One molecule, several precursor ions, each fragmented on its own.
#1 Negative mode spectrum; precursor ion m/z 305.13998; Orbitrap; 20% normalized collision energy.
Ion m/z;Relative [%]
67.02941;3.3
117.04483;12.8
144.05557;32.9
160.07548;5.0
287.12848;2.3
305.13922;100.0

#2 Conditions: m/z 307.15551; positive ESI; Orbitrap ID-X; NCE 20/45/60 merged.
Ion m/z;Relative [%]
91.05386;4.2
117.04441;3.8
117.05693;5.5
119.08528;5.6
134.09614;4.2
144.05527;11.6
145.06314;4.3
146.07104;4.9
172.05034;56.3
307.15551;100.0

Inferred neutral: 306.1473 from 305.13998 as [M-H]-; 306.1482 from 307.15551 as [M+H]+
Question: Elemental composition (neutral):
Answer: C18H18N4O
Question: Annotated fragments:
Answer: from the [M-H]- precursor, 144.05557 C8H6N3-, 67.02941 C3H3N2-
Question: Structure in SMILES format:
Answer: O=C(Nc1c(C)cc(C)cc1C)c1ccc(-n2cccn2)nc1
